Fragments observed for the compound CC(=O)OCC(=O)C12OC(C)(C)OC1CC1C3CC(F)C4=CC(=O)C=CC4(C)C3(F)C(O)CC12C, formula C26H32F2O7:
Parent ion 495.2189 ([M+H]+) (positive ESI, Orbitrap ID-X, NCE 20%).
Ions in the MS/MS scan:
strong [>30%]: 101.0229 / 121.0644 / 253.1220 / 277.1222 / 291.1378 / 309.1480 / 319.1326 / 337.1430
medium [5-30%]: 223.1114 / 273.1271 / 339.1387 / 357.1487
